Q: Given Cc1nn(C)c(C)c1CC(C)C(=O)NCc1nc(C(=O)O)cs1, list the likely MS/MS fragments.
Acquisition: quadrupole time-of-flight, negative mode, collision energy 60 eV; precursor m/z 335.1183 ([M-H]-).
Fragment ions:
# FAINT (≤ 5 %)
112.0016,112.0058,119.0253
# MODERATE (5–30 %)
97.9945,119.0274,143.0500
# INTENSE (> 30 %)
70.9832,113.0177 [C4H5N2S-]
Ion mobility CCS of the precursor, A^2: 176.7
